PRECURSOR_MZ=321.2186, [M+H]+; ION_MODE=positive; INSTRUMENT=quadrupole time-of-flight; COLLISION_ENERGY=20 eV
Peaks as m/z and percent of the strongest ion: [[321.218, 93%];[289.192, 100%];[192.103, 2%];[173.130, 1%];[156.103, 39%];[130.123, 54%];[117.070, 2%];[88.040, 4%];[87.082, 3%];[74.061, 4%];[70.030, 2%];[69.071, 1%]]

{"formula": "C18H28N2O3", "smiles": "COCC(Cc1ccccc1)NC(=O)N1CCOC(C(C)C)C1"}
